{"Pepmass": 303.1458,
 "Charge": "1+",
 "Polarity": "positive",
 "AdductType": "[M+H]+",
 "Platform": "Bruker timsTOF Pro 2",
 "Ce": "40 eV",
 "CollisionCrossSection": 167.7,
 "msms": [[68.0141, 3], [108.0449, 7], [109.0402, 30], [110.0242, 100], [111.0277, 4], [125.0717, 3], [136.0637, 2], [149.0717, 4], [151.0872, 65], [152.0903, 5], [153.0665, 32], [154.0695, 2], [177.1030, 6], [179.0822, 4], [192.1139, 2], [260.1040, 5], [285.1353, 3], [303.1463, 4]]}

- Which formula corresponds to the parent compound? C15H18N4O3
- Inferred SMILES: COc1ccnc(N2CCN(C(=O)c3ncoc3C)CC2)c1
